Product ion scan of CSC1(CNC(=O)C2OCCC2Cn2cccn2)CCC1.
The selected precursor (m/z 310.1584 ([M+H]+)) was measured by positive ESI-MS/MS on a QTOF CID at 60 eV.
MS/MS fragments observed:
strong (>30%): 83.0501 [C5H7O+] 67.0553 [C5H7+]
medium (5-30%): 128.0715 [C6H10NO2+] 65.0395 [C5H5+]
weak (<5%): 87.0273 [C4H7S+] 85.0112 [C4H5S+] 81.0702 79.0546 [C6H7+] 77.0397 [C6H5+]
